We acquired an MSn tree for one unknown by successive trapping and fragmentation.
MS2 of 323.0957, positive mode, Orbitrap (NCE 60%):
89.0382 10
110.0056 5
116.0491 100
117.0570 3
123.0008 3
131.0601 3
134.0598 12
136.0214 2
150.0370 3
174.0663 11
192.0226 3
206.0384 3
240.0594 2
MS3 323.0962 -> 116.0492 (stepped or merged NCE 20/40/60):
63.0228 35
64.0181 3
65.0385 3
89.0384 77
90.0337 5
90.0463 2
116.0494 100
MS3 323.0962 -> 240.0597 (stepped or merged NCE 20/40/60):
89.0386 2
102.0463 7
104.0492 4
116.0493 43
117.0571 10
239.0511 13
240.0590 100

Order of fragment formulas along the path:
C17H15N4OS+ -(C9H9N3OS)-> C8H6N+
C17H15N4OS+ -(C4H5NO)-> C13H10N3S+
Precursor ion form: [M+H]+. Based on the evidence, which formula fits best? C17H14N4OS. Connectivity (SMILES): N#Cc1ccccc1Cn1nc(-c2cccs2)n(C2CC2)c1=O.
